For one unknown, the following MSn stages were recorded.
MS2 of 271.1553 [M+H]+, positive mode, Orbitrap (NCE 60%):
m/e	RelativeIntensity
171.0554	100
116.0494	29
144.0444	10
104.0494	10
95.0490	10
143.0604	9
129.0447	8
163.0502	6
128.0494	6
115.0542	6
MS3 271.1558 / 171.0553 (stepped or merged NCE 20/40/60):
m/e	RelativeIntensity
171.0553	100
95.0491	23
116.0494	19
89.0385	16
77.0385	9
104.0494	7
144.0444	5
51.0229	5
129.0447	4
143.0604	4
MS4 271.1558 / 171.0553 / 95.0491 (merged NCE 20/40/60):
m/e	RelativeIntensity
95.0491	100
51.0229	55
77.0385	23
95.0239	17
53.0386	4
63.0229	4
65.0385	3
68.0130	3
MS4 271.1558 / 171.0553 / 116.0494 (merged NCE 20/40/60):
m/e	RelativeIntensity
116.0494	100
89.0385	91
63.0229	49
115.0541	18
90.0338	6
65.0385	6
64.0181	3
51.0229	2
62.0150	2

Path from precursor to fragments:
C15H19N4O+, minus C5H12N2 gives C10H7N2O+, minus C4N2 gives C6H7O+
C15H19N4O+, minus C5H12N2 gives C10H7N2O+, minus C2HNO gives C8H6N+
- What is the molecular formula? C15H18N4O
- Write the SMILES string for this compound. c1(C(=O)N2CCNC(C)C2)cnn(-c2ccccc2)c1
